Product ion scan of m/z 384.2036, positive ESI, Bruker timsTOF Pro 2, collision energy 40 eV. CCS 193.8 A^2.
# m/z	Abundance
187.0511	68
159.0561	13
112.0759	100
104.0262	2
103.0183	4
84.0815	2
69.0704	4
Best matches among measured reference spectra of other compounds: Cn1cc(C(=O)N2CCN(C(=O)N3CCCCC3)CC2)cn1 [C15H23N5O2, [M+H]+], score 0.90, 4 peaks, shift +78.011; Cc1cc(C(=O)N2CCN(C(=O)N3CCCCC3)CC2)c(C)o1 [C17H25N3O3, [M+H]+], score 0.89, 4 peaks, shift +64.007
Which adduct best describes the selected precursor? [M+H]+
Neutral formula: C20H25N5O3
For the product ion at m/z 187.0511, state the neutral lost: C10H19N3O
Deduced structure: Cc1noc(-c2ccc(C(=O)N3CCN(C(=O)N4CCCCC4)CC3)cc2)n1
